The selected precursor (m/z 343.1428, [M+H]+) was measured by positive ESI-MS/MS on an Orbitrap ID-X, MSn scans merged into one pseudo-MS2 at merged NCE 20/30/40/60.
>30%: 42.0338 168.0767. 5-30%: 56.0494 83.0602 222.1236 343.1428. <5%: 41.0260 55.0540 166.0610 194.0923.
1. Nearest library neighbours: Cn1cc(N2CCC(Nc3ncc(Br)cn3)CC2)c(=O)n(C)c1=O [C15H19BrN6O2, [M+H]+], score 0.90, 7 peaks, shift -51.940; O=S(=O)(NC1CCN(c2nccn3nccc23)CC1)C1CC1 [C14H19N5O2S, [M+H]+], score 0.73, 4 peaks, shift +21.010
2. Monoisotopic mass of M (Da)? 342.1362
3. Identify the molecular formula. C14H22N4O4S
4. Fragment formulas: 222.1236 C11H16N3O2+; 168.0767 C7H10N3O2+; 83.0602 C4H7N2+; 56.0494 C3H6N+; 42.0338 C2H4N+
5. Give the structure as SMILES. Cn1cc(N2CCC(NS(=O)(=O)C3CC3)CC2)c(=O)n(C)c1=O
